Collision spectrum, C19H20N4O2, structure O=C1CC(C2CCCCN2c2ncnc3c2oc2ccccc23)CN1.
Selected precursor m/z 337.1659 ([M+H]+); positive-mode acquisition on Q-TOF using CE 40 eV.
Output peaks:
177.1027 <6>, 185.0600 <6>, 186.0671 <35>, 194.1294 <11>, 198.0670 <35>, 212.0824 <12>, 224.0825 <21>, 238.0986 <8>, 252.1140 <55>, 308.1398 <5>, 320.1411 <8>, 337.1663 <100>
Ion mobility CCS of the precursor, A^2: 177.8
